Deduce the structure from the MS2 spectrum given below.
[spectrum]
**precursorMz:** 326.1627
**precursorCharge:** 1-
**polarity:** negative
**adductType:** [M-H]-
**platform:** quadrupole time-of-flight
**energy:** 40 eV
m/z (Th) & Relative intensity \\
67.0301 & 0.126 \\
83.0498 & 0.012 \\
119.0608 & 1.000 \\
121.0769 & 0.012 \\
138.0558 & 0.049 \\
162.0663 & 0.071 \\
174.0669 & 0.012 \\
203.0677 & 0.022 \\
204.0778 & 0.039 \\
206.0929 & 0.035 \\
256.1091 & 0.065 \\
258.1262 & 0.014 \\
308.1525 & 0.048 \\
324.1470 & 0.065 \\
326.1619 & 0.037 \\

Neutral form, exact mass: 327.1695. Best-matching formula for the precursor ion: C17H20N5O2-. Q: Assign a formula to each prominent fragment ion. 308.1525 C17H18N5O-, 162.0663 C8H8N3O-, 138.0558 C7H8NO2-, 119.0608 C7H7N2-, 67.0301 C3H3N2-. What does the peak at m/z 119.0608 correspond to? C7H7N2-. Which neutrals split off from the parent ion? H2O (water) to 308.1525. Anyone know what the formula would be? C17H21N5O2. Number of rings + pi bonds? 10. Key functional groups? amide, alcohol, pyrazole, pyrimidine. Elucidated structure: O=C(NC1CC(Cn2cccn2)CC1O)c1cnc(C2CC2)nc1.
